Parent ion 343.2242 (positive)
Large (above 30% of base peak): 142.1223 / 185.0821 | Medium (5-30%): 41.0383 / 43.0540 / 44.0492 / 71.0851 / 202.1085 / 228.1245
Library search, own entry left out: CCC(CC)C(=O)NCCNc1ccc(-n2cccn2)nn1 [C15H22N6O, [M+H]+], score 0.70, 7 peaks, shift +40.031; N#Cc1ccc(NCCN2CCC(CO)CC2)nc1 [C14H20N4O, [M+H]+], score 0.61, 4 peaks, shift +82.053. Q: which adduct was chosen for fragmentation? [M+H]+. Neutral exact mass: 342.2168. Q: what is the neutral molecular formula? C18H26N6O. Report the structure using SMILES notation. N(c1ccc(NCCNC(=O)C(CC)CC)nn1)c1cccc(C)n1. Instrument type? Orbitrap ID-X. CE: NCE 60.
